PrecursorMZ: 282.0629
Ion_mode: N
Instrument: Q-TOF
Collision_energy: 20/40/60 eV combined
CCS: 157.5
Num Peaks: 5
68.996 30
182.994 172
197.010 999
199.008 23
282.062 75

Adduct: [M-H]-. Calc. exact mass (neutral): 283.0699. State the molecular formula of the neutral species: C10H13ClF3N3O. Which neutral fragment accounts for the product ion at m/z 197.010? C4H7NO. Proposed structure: CCCNC(=O)Cn1nc(C(F)(F)F)c(Cl)c1C.
